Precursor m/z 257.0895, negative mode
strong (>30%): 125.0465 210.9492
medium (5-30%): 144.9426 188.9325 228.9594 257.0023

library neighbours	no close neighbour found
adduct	[M-H]-
candidate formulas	C5H10F4N8 (+1.2 ppm), C9H14N4O5 (+1.4 ppm), C10H18N4S2 (-2.0 ppm), C12H13F3N2O (-4.7 ppm); 10 CHNOPSFCl formulas within 5 ppm
formula	C9H14N4O5
np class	Carbohydrates / Nucleosides
smiles	NC(=O)c1ncn(C2OC(CO)C(O)C2O)c1N
name	Acadesine
reported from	Neurospora crassa
instrument	Orbitrap ID-X
collision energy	NCE 15%
